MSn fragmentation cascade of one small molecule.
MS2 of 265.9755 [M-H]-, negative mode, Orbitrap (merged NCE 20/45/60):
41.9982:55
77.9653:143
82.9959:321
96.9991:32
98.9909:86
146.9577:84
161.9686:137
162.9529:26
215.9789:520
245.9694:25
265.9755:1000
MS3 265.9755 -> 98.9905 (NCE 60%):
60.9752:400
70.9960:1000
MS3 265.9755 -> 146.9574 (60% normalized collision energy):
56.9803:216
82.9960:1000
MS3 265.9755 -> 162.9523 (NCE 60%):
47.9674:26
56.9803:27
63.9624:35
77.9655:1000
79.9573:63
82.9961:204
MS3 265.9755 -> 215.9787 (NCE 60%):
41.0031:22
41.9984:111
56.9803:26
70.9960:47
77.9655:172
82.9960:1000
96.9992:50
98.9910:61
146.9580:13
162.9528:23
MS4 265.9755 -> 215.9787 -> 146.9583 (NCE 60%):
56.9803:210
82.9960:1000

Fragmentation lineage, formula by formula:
C8H6F2NO3S2- -(C4H3F2NO)-> C4H3O2S2-
C8H6F2NO3S2- -(CF2)-> C7H6NO3S2- -(C3H3NO)-> C4H3O2S2-
1. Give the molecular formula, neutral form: C8H7F2NO3S2
2. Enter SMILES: O=C(NS(=O)(=O)c1cccs1)C1CC1(F)F
